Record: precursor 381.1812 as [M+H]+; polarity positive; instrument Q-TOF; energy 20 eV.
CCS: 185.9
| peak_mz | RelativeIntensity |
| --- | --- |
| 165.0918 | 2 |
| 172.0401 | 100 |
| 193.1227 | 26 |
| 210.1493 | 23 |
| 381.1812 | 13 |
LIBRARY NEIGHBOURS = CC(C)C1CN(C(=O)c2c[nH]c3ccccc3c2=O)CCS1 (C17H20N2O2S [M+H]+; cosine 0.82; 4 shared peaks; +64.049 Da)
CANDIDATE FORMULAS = C22H24N2O4 (+0.8 ppm), C12H22F2N8O4 (+1.9 ppm), C9H27Cl2FN10O (+2.3 ppm), C19H28ClF3O2 (+2.4 ppm), C14H26ClF5N4 (-7.1 ppm); 84 CHNOPSFCl formulas within 10 ppm
FORMULA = C22H24N2O4
FRAGMENTS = 210.1493 C12H20NO2+, 193.1227 C12H17O2+, 172.0401 C10H6NO2+
SMILES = CCOc1ccc(CCNC(=O)c2c[nH]c(=O)c3ccccc23)cc1OCC
